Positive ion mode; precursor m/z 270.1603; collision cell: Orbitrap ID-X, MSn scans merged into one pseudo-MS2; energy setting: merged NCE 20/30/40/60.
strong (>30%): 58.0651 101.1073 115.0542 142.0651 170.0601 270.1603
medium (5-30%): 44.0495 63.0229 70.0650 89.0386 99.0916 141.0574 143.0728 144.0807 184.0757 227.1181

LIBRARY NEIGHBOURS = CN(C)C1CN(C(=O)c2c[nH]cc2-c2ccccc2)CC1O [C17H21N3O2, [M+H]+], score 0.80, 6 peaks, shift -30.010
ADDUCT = [M+H]+
CANDIDATE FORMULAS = C8H21ClFN7 (-0.3 ppm), C16H19N3O (+0.8 ppm), C8H23N5O3S (+3.2 ppm), C13H20FN3O2 (-3.5 ppm)
FORMULA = C16H19N3O
FRAGMENTS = 170.0601 C11H8NO+; 142.0651 C10H8N+; 141.0574 C10H7N+; 101.1073 C5H13N2+; 58.0651 C3H8N+
SMILES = CN1CCN(C(=O)Cc2cccc3ncccc23)CC1
